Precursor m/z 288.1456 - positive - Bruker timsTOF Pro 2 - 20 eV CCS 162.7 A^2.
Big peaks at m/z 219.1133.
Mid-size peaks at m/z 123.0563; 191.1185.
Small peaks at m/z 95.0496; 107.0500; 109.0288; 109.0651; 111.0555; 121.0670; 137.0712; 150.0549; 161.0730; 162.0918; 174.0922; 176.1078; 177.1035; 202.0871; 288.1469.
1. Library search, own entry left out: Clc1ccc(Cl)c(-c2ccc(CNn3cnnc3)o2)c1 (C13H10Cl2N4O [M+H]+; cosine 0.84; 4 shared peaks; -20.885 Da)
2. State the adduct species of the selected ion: [M+H]+
3. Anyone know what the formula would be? C14H17N5O2
4. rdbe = 9
5. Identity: rac-(1R,5S)-3-{5-[(1H-1,2,3-triazol-1-yl)methyl]furan-2-carbonyl}-3-azabicyclo[3.2.0]heptan-1-amine
6. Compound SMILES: NC12CCC1CN(C(=O)c1ccc(Cn3ccnn3)o1)C2
